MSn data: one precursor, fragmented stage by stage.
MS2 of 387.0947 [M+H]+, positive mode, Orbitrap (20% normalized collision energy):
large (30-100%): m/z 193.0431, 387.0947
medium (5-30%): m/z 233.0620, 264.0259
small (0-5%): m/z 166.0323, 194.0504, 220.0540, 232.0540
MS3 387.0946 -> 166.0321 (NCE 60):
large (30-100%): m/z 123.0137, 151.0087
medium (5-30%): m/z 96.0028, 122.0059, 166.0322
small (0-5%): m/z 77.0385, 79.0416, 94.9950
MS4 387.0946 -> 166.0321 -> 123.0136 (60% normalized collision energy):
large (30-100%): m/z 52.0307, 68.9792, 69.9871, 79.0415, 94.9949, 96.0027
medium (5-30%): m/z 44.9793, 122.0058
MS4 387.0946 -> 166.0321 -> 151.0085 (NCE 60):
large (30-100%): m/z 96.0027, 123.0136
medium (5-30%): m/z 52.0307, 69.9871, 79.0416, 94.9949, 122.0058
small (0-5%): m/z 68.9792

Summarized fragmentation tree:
C18H19N4O2S2+ -(C10H11N3OS)-> C8H8NOS+ -(C2H3O)-> C6H5NS+
C18H19N4O2S2+ -(C10H11N3OS)-> C8H8NOS+ -(CH3)-> C7H5NOS+
Formula	C18H18N4O2S2
Smiles	COc1ccc2c(c1)SCC(NNC1=Nc3ccc(OC)cc3SC1)=N2
Name	7-methoxy-3-[2-(7-methoxy-2H-1,4-benzothiazin-3-yl)hydrazino]-2H-1,4-benzothiazine
